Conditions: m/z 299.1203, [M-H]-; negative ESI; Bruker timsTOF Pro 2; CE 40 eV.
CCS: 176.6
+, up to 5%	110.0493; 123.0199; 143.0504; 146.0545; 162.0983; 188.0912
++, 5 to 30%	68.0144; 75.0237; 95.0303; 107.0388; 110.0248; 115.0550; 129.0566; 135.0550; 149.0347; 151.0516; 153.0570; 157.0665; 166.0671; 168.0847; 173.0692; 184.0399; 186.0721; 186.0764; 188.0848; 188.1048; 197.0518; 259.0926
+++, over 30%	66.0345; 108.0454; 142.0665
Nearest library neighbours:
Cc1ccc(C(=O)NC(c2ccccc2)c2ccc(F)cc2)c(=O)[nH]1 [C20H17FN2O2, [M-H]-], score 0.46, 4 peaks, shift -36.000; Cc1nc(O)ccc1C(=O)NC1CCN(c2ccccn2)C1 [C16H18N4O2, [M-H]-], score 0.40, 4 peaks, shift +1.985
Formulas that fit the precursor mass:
C17H17FN2O2 (+0.6 ppm), C10H17FN8S (-1.7 ppm), C14H18F2N2O3 (-3.2 ppm), C13H26Cl2O3 (+5.6 ppm); 37 CHNOPSFCl formulas within 10 ppm
Determine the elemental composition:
C17H17FN2O2
Fragment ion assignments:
149.0347 C7H5N2O2-; 142.0665 C10H8N-; 110.0248 C5H4NO2-; 108.0454 C6H6NO-; 95.0303 C6H4F-; 75.0237 C6H3-; 68.0144 C3H2NO-; 66.0345 C4H4N-
Lost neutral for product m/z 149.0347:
C10H11F
Top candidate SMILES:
O=C(NC1CC(c2ccccc2F)C1)c1conc1C1CC1
Name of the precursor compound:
3-cyclopropyl-N-[(1r,3r)-3-(2-fluorophenyl)cyclobutyl]-1,2-oxazole-4-carboxamide
